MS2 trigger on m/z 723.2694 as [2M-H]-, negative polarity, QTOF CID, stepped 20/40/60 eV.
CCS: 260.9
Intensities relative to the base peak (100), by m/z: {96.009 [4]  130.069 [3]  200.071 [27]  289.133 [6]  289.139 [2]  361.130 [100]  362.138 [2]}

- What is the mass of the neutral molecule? 362.1379
- Candidate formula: C20H18N4O3
- Any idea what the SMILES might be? C(=O)(c1cn(Cc2ccccc2)nn1)N1Cc2ccccc2CC1C(=O)O
